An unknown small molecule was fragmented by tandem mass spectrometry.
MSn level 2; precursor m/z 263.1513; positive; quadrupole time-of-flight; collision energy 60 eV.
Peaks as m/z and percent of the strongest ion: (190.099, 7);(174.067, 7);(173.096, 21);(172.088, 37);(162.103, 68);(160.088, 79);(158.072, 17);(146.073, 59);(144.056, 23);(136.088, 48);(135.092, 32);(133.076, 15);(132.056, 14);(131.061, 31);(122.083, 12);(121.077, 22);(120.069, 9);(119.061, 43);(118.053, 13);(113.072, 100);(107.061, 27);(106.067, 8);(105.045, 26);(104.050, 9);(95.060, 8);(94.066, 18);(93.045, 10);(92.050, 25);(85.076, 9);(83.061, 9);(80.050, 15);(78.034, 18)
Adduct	[M+H]+
Neutral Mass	262.1430
Precursor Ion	C13H19N4O2+
Fragments	162.103 C9H12N3+; 160.088 C9H10N3+; 113.072 C5H9N2O+
Formula	C13H18N4O2
Rdbe	7
Groups	amide, lactam, aniline nitrogen, pyridine, piperazine
Smiles	CN(C)C(=O)c1cc(N2CCN(C)C(=O)C2)ccn1
